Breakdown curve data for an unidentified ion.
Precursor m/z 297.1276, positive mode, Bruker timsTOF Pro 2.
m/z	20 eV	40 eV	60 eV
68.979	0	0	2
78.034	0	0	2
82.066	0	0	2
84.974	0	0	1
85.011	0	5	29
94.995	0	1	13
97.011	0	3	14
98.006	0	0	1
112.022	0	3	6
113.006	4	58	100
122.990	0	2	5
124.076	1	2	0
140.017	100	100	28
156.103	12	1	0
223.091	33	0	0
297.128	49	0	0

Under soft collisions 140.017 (C6H6NOS+) leads; under hard collisions 113.006 (C5H5OS+) leads.
Determine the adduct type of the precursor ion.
[M+H]+
Exercise: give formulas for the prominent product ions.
223.091 C11H15N2OS+, 156.103 C8H14NO2+, 140.017 C6H6NOS+, 113.006 C5H5OS+, 97.011 C5H5S+, 94.995 C5H3S+, 85.011 C4H5S+
Predicted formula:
C14H20N2O3S
Best-matching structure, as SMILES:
COC(=O)CC1CCCCN1Cc1cc(C(N)=O)cs1
